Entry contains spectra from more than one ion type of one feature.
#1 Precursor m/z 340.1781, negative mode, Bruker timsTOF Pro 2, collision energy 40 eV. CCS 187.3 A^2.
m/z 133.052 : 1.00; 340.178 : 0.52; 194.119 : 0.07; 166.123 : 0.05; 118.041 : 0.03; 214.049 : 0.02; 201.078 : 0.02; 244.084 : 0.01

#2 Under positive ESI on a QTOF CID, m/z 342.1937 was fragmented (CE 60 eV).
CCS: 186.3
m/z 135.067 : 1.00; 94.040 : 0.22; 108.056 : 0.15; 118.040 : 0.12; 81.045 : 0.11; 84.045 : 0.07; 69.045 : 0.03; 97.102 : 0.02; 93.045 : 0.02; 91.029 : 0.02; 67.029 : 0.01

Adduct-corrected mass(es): 341.1854 from 340.1781 as [M-H]-; 341.1864 from 342.1937 as [M+H]+.
formula	C18H23N5O2
fragments	from the [M-H]- precursor, 194.119 C11H16NO2-; 166.123 C10H16NO-; 133.052 C6H5N4-; 118.041 C6H4N3-
smiles	O=C(Nc1ccnc2ccnn12)C1CC(=O)N(C2CCCCCC2)C1
